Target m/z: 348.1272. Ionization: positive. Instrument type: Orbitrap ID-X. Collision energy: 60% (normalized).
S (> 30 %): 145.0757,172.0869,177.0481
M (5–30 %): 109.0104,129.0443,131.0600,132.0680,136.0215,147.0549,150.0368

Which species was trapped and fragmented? [M+H]+
So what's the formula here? C19H17N5S
Major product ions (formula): 177.0481 C9H9N2S+; 172.0869 C10H10N3+; 136.0215 C7H6NS+; 131.0600 C8H7N2+; 129.0443 C8H5N2+
Identify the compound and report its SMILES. c1ccc2nc(N3CCN(c4nsc5ccccc45)CC3)cnc2c1
Molecule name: 2-[4-(1,2-benzothiazol-3-yl)piperazin-1-yl]quinoxaline
